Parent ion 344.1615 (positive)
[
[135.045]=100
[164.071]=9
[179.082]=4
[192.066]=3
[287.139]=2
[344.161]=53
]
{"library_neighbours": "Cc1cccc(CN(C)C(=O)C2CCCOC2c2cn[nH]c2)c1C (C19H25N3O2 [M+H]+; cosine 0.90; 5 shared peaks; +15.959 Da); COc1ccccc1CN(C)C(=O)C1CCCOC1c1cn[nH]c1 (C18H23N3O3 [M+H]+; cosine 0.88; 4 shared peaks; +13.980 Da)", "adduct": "[M+H]+", "candidate_formulas": "C16H26FN3S2 (-2.9 ppm), C18H21N3O4 (+3.0 ppm), C10H26ClN7O2S (-4.4 ppm), C14H27ClFNO5 (-5.7 ppm), C18H24ClF2NO (+8.1 ppm); 50 CHNOPSFCl formulas within 10 ppm", "formula": "C18H21N3O4", "diagnostic_ions": "135.045 = methylenedioxybenzyl or methoxybenzoyl", "smiles": "O=C(C1CCCOC1c1cn[nH]c1)N(C)Cc1ccc2c(c1)OCO2", "instrument": "Bruker timsTOF Pro 2", "collision_energy": "20 eV", "ccs": "175.7"}
